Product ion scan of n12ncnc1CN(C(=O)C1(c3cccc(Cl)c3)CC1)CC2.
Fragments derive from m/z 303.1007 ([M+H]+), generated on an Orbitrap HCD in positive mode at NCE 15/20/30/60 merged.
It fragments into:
WEAK, up to 5%: 42.034 [C2H4N+], 56.049 [C3H6N+], 96.055 [C4H6N3+], 108.055 [C5H6N3+], 123.066 [C5H7N4+], 133.065, 151.061 [C6H7N4O+], 275.106 [C14H16ClN4+]. MEDIUM, 5 to 30%: 56.013 [C2H2NO+], 115.054 [C9H7+], 125.015 [C7H6Cl+], 151.031 [C9H8Cl+]. STRONG, over 30%: 116.062 [C9H8+], 303.101 [C15H16ClN4O+].
